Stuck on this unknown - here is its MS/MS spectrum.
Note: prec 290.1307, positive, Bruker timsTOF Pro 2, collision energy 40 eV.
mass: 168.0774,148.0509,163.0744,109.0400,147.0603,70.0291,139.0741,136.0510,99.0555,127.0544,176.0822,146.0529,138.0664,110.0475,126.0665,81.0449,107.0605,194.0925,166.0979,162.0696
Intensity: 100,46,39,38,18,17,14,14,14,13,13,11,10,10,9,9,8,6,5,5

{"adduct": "[M+H]+", "neutral_mass": "289.1227", "fragments": "176.0822 C9H10N3O+, 168.0774 C7H10N3O2+, 148.0509 C7H6N3O+, 147.0603 C10H8F+, 136.0510 C6H6N3O+, 127.0544 C10H7+, 109.0400 C5H5N2O+, 70.0291 C3H4NO+", "formula": "C15H16FN3O2", "rdbe": "9", "groups": "alcohol, methoxy, aniline nitrogen, benzene ring, pyrrolidine, pyrimidine, aryl fluoride", "smiles": "COc1ccnc(N2CC(O)CC2c2ccc(F)cc2)n1"}
